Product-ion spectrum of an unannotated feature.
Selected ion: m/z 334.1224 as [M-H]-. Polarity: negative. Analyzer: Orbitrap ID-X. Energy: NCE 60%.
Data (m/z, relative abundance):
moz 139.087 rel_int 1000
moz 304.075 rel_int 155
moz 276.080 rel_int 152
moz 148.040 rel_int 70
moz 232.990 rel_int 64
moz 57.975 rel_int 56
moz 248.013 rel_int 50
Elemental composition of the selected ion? C16H20N3O3S-. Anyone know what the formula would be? C16H21N3O3S. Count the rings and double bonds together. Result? 8. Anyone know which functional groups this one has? amide; methoxy; benzene ring. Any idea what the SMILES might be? COc1cc(-c2nnc(NC(=O)C(CC)CC)s2)ccc1OC.
